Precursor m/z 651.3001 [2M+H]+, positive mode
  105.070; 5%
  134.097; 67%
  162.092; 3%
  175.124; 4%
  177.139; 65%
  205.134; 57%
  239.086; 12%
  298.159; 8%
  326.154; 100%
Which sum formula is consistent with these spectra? C15H23N3O3S
Main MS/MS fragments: 205.134 C12H17N2O+; 177.139 C11H17N2+; 134.097 C9H12N+
Hydrogen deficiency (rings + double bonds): 6
Which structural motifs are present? lactam, sulfonamide, benzene ring
Report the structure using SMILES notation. CC(C)NS(=O)(=O)N1CCCNC(=O)C1Cc1ccccc1
Instrument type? Bruker timsTOF Pro 2
Which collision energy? 20/40/60 eV combined
Collision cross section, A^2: 239.4
